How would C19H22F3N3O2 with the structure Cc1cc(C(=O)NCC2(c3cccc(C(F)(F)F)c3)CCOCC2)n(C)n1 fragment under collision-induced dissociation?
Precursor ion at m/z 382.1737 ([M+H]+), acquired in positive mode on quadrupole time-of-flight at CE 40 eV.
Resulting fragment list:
382.175 32
342.162 4
213.089 3
185.058 3
159.042 8
153.090 3
140.082 3
123.056 100
97.077 16
96.069 14
81.046 4
Collision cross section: 186.9
